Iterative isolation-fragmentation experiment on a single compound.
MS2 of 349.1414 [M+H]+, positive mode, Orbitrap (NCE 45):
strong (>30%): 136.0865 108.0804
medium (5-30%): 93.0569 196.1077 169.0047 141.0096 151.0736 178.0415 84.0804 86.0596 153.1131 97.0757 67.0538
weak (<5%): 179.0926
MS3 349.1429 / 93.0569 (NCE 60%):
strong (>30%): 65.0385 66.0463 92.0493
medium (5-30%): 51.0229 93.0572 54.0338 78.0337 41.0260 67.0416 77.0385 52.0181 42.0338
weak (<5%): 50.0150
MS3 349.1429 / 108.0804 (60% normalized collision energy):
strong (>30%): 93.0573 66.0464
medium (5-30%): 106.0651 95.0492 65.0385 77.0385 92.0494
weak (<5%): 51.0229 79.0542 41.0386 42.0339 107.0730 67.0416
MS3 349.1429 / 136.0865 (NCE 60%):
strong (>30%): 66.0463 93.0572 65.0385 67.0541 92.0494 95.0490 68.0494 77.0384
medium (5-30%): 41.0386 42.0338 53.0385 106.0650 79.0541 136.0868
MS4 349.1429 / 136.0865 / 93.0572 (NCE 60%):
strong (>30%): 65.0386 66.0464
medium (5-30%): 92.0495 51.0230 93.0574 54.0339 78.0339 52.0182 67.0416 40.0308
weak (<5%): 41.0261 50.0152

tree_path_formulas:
C17H22ClN4O2+, minus C11H15ClN3O2 gives C6H7N+
C17H22ClN4O2+, minus C10H12ClNO2 gives C7H10N3+, minus CH3N2 gives C6H7N+
Formula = C17H21ClN4O2
Smiles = c1(Cl)cccc(CC(=O)NC2CCc3nnn(C)c3C2)c1OCC
